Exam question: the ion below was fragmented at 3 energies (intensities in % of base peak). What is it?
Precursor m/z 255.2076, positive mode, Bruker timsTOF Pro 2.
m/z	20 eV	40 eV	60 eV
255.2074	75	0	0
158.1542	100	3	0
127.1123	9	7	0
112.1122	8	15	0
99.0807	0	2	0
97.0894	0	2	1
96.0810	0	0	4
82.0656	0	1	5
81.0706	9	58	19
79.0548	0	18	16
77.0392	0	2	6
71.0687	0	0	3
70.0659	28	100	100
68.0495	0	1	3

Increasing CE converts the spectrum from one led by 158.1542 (C9H20NO+) to one led by 70.0659 (C4H8N+).
adduct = [M+H]+
fragments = 158.1542 C9H20NO+, 112.1122 C7H14N+, 81.0706 C6H9+, 79.0548 C6H7+, 70.0659 C4H8N+
formula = C14H26N2O2
smiles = CCOC1CC(N(C)C(=O)C2CCCN2)C1(C)C
